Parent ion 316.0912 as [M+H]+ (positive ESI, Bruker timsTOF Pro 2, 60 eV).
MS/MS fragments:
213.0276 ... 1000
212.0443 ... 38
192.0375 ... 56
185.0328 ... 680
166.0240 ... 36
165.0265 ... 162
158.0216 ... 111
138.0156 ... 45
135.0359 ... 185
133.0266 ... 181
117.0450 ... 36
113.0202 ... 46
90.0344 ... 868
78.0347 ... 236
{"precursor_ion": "C13H13F3N3O3+", "formula": "C13H12F3N3O3", "groups": "amide, alcohol, pyridine, imidazole, trifluoromethyl", "smiles": "O=C(NC1COCC1O)c1nc(C(F)(F)F)n2ccccc12"}
